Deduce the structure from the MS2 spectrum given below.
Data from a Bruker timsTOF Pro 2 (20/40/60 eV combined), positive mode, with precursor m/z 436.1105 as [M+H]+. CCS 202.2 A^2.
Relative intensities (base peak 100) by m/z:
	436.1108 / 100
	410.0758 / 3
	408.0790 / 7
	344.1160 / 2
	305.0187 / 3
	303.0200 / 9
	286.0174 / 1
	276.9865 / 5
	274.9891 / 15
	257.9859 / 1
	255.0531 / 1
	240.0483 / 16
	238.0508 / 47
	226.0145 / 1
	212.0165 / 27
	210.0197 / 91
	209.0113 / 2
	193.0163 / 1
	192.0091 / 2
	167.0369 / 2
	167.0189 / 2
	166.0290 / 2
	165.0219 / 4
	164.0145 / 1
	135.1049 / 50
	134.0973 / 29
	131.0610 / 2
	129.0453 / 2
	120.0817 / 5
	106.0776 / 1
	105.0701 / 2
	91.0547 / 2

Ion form [M+H]+; neutral M computed as 436.1105 - 1.0073 = 435.1032.
Formula: C20H22ClN3O4S, +2.9 ppm, RDBE 11 (one of 258 candidates at 10 ppm).
Explaining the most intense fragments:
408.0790 C18H19ClN3O4S+, loss of ethylene (C2H4)
303.0200 C11H12ClN2O4S+, loss of C9H11N
274.9891 C9H8ClN2O4S+, loss of C11H15N
135.1049 C9H13N+, loss of C11H10ClN2O4S
134.0973 C9H12N+, loss of C11H11ClN2O4S
120.0817 C8H10N+, loss of C12H13ClN2O4S
Substructures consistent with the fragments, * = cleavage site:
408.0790 *OC(=O)c1c(Cl)c2ncc(S(=O)(=O)N(C)c3cc(C)cc(C)c3)cc2n1C
303.0200 *S(=O)(=O)c1cnc2c(Cl)c(C(=O)OCC)n(C)c2c1
274.9891 *OC(=O)c1c(Cl)c2ncc(S(*)(=O)=O)cc2n1C
135.1049 *N(C)c1cc(C)cc(C)c1
Note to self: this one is O=S(=O)(c1cnc2c(Cl)c(C(=O)OCC)n(C)c2c1)N(C)c1cc(C)cc(C)c1, C20H22ClN3O4S.
